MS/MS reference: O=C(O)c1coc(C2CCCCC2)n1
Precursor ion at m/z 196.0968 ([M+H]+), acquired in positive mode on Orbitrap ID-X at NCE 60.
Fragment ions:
55.054 100%
67.054 15%
68.013 9%
83.085 30%
86.003 9%
95.085 11%
96.008 12%
114.018 10%
